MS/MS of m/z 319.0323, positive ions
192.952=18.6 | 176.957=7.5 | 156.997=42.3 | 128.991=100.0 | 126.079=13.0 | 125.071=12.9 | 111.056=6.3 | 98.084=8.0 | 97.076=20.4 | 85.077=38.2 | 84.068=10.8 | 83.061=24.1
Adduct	[M+H]+
Neutral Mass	318.0241
Candidate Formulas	C11H4F2N8S (+0.8 ppm), C12H12ClFN2O3S (+2.8 ppm), C8H12ClFN2O8 (-5.0 ppm), C13H7FN4O3S (+8.6 ppm); 96 CHNOPSFCl formulas within 10 ppm
Formula	C12H12ClFN2O3S
Precursor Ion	C12H13ClFN2O3S+
Fragments	192.952 C6H3ClFO2S+; 128.991 C6H3ClF+; 97.076 C5H9N2+; 85.077 C4H9N2+; 83.061 C4H7N2+
Groups	sulfone, benzene ring, aryl fluoride, aryl chloride
Smiles	CCCc1noc(CS(=O)(=O)c2ccc(F)c(Cl)c2)n1
Instrument	Bruker timsTOF Pro 2
Collision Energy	40 eV
